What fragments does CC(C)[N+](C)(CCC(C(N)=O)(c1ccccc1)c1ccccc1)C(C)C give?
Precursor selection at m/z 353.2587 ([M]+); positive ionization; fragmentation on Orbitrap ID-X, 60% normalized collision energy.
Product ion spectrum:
intense (>30%): 91.054	117.070	182.097	210.092
moderate (5-30%): 104.049	115.054	116.143	132.044	238.123
faint (<5%): 120.081	165.070	167.085	195.117	208.113
